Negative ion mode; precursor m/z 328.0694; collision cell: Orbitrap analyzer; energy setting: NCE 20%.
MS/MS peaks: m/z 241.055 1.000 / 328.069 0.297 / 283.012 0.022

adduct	[M-H]-
neutral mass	329.0769
precursor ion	C15H14N5S2-
fragments	241.055 C12H9N4S-
formula	C15H15N5S2
rdbe	11
groups	benzene ring, thiophene, pyrimidine
smiles	CCNC(=S)NNc1ncnc2scc(-c3ccccc3)c12
